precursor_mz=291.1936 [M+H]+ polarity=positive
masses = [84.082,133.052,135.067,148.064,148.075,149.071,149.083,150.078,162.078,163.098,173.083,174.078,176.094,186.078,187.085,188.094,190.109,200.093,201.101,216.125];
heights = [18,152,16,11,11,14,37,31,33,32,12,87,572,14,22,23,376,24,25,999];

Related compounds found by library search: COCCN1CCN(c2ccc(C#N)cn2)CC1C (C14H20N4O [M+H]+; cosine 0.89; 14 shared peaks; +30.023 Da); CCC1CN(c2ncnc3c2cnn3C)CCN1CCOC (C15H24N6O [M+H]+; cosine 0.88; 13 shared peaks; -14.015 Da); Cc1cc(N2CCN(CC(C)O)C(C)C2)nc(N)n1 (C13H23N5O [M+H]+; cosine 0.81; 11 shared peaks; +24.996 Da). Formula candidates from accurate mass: C14H22N6O (+2.8 ppm), C13H27ClN4O (-3.5 ppm), C19H24F2 (+5.9 ppm), C18H26O3 (-6.4 ppm), C13H26N2O5 (+7.4 ppm); 13 CHNOPSFCl formulas within 10 ppm. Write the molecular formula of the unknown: C14H22N6O. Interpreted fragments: 216.125 C11H14N5+, 190.109 C9H12N5+, 176.094 C8H10N5+, 174.078 C8H8N5+, 133.052 C6H5N4+. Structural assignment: COCCN1CCN(c2ncnc3c2cnn3C)CC1C. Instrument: Bruker timsTOF Pro 2. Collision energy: 40 eV. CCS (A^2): 171.3.
